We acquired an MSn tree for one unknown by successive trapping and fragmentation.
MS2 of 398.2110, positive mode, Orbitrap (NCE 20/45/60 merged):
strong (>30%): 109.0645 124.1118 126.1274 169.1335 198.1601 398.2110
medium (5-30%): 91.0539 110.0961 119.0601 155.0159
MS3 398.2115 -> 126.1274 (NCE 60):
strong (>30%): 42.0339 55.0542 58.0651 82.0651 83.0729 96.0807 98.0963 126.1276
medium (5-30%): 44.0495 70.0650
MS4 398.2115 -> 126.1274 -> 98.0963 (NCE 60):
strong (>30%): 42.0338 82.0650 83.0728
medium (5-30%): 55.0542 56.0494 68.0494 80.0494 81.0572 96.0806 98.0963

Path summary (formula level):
C19H32N3O4S+ -(C11H16N2O4S)-> C8H16N+ -(C2H4)-> C6H12N+
Q: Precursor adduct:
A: [M+H]+
Q: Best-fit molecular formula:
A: C19H31N3O4S
Q: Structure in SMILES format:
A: Cc1ccc(S(=O)(=O)NC(C(=O)NCC2(C)CCN(C)CC2)C(C)O)cc1
